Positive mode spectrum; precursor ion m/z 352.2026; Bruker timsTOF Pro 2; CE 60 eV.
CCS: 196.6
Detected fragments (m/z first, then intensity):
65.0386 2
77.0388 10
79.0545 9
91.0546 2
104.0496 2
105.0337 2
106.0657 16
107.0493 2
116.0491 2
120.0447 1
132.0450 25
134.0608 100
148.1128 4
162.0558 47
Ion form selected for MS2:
[M+H]+
Which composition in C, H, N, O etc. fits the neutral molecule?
C21H25N3O2
Connectivity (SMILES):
Cc1ccc(C)c(N2CCN(Cc3ccc4c(c3)NC(=O)CO4)CC2)c1
